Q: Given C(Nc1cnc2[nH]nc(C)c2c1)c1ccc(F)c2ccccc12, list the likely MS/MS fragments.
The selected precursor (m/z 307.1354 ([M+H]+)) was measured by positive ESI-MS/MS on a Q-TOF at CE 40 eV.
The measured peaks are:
mz,intensity,formula
107.0480,48,
120.0560,56,C6H6N3+
121.0638,227,
133.0479,21,
148.0749,999,C7H8N4+
159.0607,276,C11H8F+
161.0822,37,C8H9N4+
272.1051,27,C17H12N4+
286.1213,26,C18H14N4+
287.1300,30,C18H15N4+
307.1359,41,C18H16FN4+
Ion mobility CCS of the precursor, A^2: 175.2
